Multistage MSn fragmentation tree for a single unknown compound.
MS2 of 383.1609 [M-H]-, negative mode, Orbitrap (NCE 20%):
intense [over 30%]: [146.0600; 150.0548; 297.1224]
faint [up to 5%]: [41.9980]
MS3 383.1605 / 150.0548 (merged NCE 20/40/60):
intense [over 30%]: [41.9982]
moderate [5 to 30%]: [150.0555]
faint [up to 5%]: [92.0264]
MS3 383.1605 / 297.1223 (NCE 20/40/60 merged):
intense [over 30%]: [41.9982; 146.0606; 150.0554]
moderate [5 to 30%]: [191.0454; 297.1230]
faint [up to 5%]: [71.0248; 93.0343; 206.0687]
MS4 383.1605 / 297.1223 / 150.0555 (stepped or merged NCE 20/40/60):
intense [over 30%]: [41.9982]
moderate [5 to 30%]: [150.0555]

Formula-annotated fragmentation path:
C21H23N2O5-, minus C4H6O2 gives C17H17N2O3-, minus C9H9NO gives C8H8NO2-
- Which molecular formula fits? C21H24N2O5
- Write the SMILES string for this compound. c1(OC)ccc(C(=O)NC(Cc2ccccc2)C(=O)NCCC(=O)OC)cc1
